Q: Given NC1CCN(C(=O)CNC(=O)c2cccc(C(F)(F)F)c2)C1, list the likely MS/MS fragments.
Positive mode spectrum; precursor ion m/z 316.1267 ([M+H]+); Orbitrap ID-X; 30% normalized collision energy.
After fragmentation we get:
**> 30 %** 87.091
**5–30 %** 70.065 / 173.021 / 202.047 / 316.127
**≤ 5 %** 127.086 / 230.042 / 298.116
